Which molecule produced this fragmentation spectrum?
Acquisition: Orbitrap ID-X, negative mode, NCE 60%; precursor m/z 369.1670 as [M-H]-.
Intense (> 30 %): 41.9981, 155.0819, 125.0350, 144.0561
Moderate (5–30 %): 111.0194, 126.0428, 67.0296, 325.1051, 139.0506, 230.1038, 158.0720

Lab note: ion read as [M-H]-, so M = 369.1670 + 1.0073 = 370.1743 Da.
Even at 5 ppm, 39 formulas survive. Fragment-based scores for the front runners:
C12H23N10O2P -0.1 ppm, 100%
C13H23ClN10O -0.6 ppm, 95%
C18H22N6O3 -2.9 ppm, 100%
Equal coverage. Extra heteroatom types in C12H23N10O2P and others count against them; C18H22N6O3 stands (-2.9 ppm, RDBE 11).
Fragment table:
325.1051 C15H13N6O3-, loss of C3H8
155.0819 C7H11N2O2-, loss of C11H10N4O
144.0561 C8H6N3-, loss of C10H15N3O3
125.0350 C5H5N2O2-, loss of C13H16N4O
111.0194 C4H3N2O2-, loss of C14H18N4O
67.0296 C3H3N2-, loss of C15H18N4O3
41.9981 CNO-, loss of C17H21N5O2; cyanate
The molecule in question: 2-(4,4-diethyl-2,5-dioxoimidazolidin-1-yl)-N-{[2-(1H-imidazol-1-yl)pyridin-4-yl]methyl}acetamide (C18H22N6O3), SMILES CCC1(CC)NC(=O)N(CC(=O)NCc2ccnc(-n3ccnc3)c2)C1=O.
